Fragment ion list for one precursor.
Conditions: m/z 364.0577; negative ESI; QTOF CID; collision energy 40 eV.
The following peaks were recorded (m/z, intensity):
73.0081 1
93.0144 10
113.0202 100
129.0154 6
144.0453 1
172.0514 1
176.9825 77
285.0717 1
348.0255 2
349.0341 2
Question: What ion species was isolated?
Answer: [M-H]-
Question: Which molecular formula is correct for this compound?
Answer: C16H13F2N3O3S
Question: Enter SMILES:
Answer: COc1ccccc1-c1cc(NS(=O)(=O)c2cc(F)cc(F)c2)[nH]n1
Question: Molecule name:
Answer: 3,5-difluoro-N-[3-(2-methoxyphenyl)-1H-pyrazol-5-yl]benzene-1-sulfonamide
